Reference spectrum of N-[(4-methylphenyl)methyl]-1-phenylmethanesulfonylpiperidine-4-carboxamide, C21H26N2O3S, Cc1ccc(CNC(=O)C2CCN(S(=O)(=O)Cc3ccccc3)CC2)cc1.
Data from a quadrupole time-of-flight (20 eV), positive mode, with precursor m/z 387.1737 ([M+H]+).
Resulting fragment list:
#m/z|Abund (%)|annotation
91.0549|70|C7H7+
105.0703|38|C8H9+
112.0220|56|C5H6NS+
112.0762|5|C6H10NO+
195.1177|7|
202.1230|29|C13H16NO+
217.1345|8|C13H17N2O+
231.1497|27|C14H19N2O+
261.1060|100|C14H17N2OS+
279.1167|19|C14H19N2O2S+
323.2124|90|
387.1740|7|C21H27N2O3S+
Collision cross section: 192.8
